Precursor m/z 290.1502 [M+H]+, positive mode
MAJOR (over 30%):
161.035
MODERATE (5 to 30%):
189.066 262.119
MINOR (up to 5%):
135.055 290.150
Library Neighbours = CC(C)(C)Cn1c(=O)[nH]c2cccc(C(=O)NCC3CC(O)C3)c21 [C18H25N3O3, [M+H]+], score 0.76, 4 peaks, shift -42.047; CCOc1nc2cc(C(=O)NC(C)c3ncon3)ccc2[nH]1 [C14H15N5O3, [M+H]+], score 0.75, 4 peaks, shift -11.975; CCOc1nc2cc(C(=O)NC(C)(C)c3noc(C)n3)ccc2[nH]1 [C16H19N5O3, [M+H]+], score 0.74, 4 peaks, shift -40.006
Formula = C15H19N3O3
Fragments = 262.119 C13H16N3O3+, 189.066 C10H9N2O2+, 161.035 C8H5N2O2+
Smiles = CCOc1nc2ccc(C(=O)NCC3CCCO3)cc2[nH]1
Instrument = Orbitrap ID-X
Collision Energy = NCE 30%
